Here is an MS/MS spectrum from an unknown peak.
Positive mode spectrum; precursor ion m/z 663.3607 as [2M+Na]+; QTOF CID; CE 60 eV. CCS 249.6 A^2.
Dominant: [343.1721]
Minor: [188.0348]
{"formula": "C16H24N4O3", "smiles": "CC1(C)CN(C(=O)C2CCCc3[nH]nnc32)CC2(CCOC2)O1", "name": "7,7-dimethyl-9-(4,5,6,7-tetrahydro-1H-1,2,3-benzotriazole-4-carbonyl)-2,6-dioxa-9-azaspiro[4.5]decane"}
